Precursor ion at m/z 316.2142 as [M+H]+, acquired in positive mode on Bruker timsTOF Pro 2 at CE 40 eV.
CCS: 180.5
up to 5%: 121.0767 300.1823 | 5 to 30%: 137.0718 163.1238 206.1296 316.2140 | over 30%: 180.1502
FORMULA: C17H25N5O
FRAGMENTS: 206.1296 C11H16N3O+; 180.1502 C10H18N3+; 163.1238 C10H15N2+; 137.0718 C7H9N2O+
GROUPS: amide, piperidine, imidazole, pyrazole
SMILES: CC(C)c1cc(C(=O)N2CCCC(Cc3nccn3C)C2)n[nH]1
